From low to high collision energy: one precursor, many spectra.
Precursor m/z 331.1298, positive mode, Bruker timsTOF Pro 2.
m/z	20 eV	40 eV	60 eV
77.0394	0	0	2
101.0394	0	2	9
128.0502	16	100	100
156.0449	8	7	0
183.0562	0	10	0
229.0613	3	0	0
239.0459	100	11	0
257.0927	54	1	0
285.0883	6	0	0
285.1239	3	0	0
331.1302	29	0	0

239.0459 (C13H7N2O3+) rules the low-energy spectrum, and 128.0502 (C9H6N+) rules the high-energy one.
Q: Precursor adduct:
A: [M+H]+
Q: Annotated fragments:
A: 257.0927 C14H13N2O3+, 239.0459 C13H7N2O3+, 183.0562 C11H7N2O+, 128.0502 C9H6N+
Q: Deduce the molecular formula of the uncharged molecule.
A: C17H18N2O5
Q: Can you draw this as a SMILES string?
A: CCOC(=O)C(NC(=O)c1nccc2ccccc12)C(=O)OCC
Q: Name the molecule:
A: 1,3-diethyl 2-[(isoquinolin-1-yl)formamido]propanedioate
